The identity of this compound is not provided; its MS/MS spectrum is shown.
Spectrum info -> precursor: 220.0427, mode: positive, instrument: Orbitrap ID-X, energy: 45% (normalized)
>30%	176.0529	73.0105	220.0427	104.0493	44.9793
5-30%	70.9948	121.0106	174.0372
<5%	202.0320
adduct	[M+H]+
formula	C11H9NO2S
smiles	c1ccccc1-c1nc(C)c(C(=O)O)s1
